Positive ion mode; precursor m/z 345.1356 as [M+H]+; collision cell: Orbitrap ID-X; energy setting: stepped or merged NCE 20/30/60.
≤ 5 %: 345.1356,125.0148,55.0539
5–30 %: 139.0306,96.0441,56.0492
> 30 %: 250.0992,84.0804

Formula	C19H21ClN2O2
Smiles	O=C(CCc1cccc(Cl)c1)N1CCCC(Oc2ccncc2)C1
